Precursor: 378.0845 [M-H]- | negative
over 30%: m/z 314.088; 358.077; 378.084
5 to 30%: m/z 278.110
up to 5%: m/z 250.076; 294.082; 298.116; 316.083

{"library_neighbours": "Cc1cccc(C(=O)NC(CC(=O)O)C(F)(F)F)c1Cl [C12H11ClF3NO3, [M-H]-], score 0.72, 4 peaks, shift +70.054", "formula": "C15H17ClF3N3O3", "neutral_losses": "FH (hydrogen fluoride) to 358.077", "smiles": "O=C(CC(F)(F)F)NCC1CCCN(c2ncc(C(=O)O)cc2Cl)C1", "instrument": "Bruker timsTOF Pro 2", "collision_energy": "stepped 20/40/60 eV", "ccs": "197.2"}
